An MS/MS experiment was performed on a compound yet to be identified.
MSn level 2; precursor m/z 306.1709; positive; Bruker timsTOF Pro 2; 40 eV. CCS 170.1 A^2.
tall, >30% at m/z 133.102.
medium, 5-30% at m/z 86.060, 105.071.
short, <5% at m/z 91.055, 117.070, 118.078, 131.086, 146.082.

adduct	[M+H]+
precursor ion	C17H24NO4+
diagnostic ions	91.055 = benzyl/tropylium
formula	C17H23NO4
groups	ester; amide; methoxy; benzene ring; morpholine
smiles	COC(=O)C1CN(C(=O)Cc2c(C)cc(C)cc2C)CCO1
